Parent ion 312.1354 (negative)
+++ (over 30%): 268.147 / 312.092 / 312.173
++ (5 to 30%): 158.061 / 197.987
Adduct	[M-H]-
Candidate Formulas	C17H19N3O3 (+0.1 ppm), C10H19N9OS (-2.1 ppm), C10H25ClN5O2P (-2.4 ppm), C11H25Cl2N5O (-3.0 ppm), C11H20N7O2P (+3.4 ppm); 16 CHNOPSFCl formulas within 5 ppm
Formula	C17H19N3O3
Fragments	268.147 C16H18N3O-; 158.061 C10H8NO-
Instrument	Orbitrap ID-X
Collision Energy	NCE 30
